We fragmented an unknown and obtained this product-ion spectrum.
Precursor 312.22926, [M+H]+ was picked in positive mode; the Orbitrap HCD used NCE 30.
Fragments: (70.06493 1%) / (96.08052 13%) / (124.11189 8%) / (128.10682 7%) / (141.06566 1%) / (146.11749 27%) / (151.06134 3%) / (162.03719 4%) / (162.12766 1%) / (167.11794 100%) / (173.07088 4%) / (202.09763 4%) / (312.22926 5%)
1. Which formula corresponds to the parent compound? C16H29N3O3
2. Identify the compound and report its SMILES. O=C(NC1CCN(C2CC2)CC1)N1CCC(O)(COC)CC1
